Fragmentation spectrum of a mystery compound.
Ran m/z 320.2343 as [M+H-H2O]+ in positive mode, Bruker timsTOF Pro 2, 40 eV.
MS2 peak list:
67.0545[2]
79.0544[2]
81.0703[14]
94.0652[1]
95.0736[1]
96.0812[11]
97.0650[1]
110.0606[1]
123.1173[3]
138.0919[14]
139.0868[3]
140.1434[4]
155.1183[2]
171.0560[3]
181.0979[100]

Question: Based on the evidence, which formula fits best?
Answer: C18H31N3O3
Question: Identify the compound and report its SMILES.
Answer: Cc1noc(C)c1C(C)CNC(=O)NCC(C)(O)C1CCCCC1
